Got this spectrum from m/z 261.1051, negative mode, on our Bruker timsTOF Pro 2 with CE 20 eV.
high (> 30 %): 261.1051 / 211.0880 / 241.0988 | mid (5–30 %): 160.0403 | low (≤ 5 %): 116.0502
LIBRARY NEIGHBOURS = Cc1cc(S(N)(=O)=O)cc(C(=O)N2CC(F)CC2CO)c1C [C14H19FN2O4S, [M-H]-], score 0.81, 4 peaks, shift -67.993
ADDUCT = [M-H]-
FORMULA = C14H15FN2O2
FRAGMENTS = 241.0988 C14H13N2O2-, 211.0880 C13H11N2O-
SMILES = O=C(c1ccc2cc[nH]c2c1)N1CC(F)CC1CO
